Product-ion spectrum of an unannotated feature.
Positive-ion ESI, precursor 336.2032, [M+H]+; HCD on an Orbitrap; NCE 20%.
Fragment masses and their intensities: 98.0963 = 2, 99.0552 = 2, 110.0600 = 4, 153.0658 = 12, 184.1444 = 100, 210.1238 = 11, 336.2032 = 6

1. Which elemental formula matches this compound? C16H25N5O3
2. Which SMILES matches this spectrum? N(Cc1coc(CC)n1)C(=O)N1CCC(CN2CCNC2=O)CC1
